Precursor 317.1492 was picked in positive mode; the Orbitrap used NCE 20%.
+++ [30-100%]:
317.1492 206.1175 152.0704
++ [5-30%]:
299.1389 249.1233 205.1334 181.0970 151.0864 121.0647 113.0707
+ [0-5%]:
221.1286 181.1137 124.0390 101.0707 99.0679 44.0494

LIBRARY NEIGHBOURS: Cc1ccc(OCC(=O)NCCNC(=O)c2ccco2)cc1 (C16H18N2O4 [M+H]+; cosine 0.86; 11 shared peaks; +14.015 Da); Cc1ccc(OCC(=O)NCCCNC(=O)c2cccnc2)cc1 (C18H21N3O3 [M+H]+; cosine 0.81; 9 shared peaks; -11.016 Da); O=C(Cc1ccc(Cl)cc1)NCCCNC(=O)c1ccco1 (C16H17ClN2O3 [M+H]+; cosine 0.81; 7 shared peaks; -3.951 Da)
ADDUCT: [M+H]+
CANDIDATE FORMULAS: C17H20N2O4 (-1.2 ppm), C12H21ClN6O2 (+1.5 ppm), C17H26ClFS (-2.7 ppm); 23 CHNOPSFCl formulas within 5 ppm
FORMULA: C17H20N2O4
GROUPS: amide, benzene ring, furan
SMILES: Cc1ccccc1OCC(=O)NCCCNC(=O)c1ccco1
